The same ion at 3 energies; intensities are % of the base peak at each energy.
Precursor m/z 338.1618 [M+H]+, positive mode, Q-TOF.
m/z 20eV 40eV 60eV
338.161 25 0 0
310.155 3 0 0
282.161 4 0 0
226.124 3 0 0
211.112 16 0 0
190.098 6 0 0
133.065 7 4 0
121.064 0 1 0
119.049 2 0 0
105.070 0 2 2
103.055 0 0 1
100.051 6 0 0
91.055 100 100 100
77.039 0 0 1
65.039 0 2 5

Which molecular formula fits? C18H19N5O2. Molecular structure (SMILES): O=C(Cn1cnnn1)NCCc1ccc(OCc2ccccc2)cc1.
